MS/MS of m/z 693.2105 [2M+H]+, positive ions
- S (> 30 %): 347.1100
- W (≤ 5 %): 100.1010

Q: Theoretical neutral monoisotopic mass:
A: 346.1021
Q: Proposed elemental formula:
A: C14H22N2O4S2
Q: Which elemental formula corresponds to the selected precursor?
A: C28H45N4O8S4+
Q: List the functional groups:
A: carboxylic acid; tertiary amine; sulfonamide; piperazine; thiophene
Q: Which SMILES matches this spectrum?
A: CC(C)(C)c1sc(C(=O)O)cc1S(=O)(=O)N1CCN(C)CC1
Q: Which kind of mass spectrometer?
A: Bruker timsTOF Pro 2
Q: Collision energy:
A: 20/40/60 eV combined
Q: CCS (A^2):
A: 259.9
